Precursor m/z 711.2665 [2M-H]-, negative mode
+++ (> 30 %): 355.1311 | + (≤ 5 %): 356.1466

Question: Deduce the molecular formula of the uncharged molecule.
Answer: C19H20N2O5
Question: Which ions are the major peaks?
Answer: 355.1311 C19H19N2O5-
Question: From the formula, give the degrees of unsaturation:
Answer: 11
Question: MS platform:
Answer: Bruker timsTOF Pro 2
Question: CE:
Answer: 20 eV
Question: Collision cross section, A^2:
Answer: 253.8
